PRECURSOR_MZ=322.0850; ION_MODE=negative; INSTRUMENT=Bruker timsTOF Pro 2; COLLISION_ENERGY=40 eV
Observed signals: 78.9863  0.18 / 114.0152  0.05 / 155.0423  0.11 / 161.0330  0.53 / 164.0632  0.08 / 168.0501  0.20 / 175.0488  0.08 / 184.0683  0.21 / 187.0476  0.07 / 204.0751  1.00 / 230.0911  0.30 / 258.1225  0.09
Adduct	[M-H]-
Neutral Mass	323.0915
Precursor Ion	C12H15F3N3O2S-
Fragments	258.1225 C12H15F3N3-, 230.0911 C10H11F3N3-, 204.0751 C8H9F3N3-, 184.0683 C8H8F2N3-, 164.0632 C8H7FN3-, 161.0330 C6H4F3N2-, 155.0423 C7H5F2N2-, 78.9863 CH3O2S-
Neutral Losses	O2S (sulfur dioxide) to 258.1225
Formula	C12H16F3N3O2S
Rdbe	5
Groups	tertiary amine, aniline nitrogen, pyridine, trifluoromethyl
Smiles	O=S1(=O)CCN(CCNc2ccc(C(F)(F)F)cn2)CC1
Name	4-(2-{[5-(trifluoromethyl)pyridin-2-yl]amino}ethyl)-1lambda6-thiomorpholine-1,1-dione
